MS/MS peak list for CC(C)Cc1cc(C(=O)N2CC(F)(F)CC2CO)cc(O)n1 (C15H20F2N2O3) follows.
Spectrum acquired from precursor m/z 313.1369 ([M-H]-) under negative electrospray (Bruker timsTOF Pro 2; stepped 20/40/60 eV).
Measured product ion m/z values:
122.097 / 14%, 150.093 / 31%, 174.055 / 2%, 193.098 / 6%, 194.083 / 18%, 200.109 / 3%, 216.103 / 6%, 243.114 / 39%, 263.120 / 17%, 273.125 / 4%, 293.131 / 100%, 313.137 / 45%
CCS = 177.1
